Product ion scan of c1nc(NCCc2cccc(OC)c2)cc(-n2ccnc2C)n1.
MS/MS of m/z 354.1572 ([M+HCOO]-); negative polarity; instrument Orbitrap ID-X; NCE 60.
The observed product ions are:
INTENSE: m/z 44.9980, 106.0424 [C7H6O-], 121.0661 [C8H9O-], 174.0787 [C8H8N5-]
MODERATE: m/z 65.0144 [C3HN2-], 81.0458 [C4H5N2-], 92.0263, 121.0296
FAINT: m/z 308.1517 [C17H18N5O-]
